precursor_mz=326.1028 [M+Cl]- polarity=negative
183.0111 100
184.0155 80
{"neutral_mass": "291.1331", "formula": "C13H17N5O3", "precursor_ion": "C13H17ClN5O3-", "rdbe": "8", "smiles": "C1CCn2c(nn(CC(=O)Nc3c(C)noc3C)c2=O)C1", "instrument": "Orbitrap ID-X", "collision_energy": "NCE 60%"}
